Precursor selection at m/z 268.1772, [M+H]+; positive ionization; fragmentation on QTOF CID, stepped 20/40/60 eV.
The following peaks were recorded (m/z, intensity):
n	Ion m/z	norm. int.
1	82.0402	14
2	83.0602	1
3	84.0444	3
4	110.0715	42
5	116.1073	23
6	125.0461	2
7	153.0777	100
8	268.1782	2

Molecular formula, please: C12H21N5O2
Can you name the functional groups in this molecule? urea, morpholine
Write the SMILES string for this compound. CCn1cnnc1CNC(=O)N1CC(C)OCC1C
Identify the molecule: N-[(4-ethyl-4H-1,2,4-triazol-3-yl)methyl]-2,5-dimethylmorpholine-4-carboxamide
